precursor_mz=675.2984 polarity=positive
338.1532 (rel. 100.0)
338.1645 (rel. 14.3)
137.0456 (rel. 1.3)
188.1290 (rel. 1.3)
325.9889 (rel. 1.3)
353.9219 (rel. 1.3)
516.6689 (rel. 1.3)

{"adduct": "[2M+H]+", "neutral_mass": "337.1460", "formula": "C16H23N3O3S", "fragments": "338.1532 C16H24N3O3S+", "smiles": "CCNS(=O)(=O)c1ccc(C(=O)N2CC3CN(C)CC3C2)cc1", "instrument": "Bruker timsTOF Pro 2", "collision_energy": "40 eV", "ccs": "263.8"}
